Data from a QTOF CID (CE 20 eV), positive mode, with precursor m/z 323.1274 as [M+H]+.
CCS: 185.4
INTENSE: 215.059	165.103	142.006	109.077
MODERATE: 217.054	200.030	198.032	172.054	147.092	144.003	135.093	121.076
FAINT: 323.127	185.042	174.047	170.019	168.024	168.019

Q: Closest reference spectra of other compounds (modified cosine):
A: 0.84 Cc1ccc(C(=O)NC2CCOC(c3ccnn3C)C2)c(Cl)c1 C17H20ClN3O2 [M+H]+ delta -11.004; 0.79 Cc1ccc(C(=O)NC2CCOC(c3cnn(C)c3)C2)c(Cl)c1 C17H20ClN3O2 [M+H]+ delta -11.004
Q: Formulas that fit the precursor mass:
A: C15H19ClN4O2 (+1.5 ppm), C12H23Cl2F3N2 (+3.4 ppm), C8H15F5N6O2 (+7.6 ppm), C12H19FN2O7 (+7.7 ppm); 60 CHNOPSFCl formulas within 10 ppm
Q: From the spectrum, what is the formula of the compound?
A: C15H19ClN4O2
Q: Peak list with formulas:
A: 215.059 C9H12ClN2O2+, 198.032 C9H9ClNO2+, 168.024 C8H7ClNO+, 165.103 C9H13N2O+, 147.092 C9H11N2+, 142.006 C6H5ClNO+, 121.076 C7H9N2+, 109.077 C6H9N2+
Q: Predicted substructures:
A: amide, pyrazole, aryl chloride
Q: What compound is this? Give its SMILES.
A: Cn1cc(C2CC(NC(=O)c3cc(Cl)cn3C)CCO2)cn1
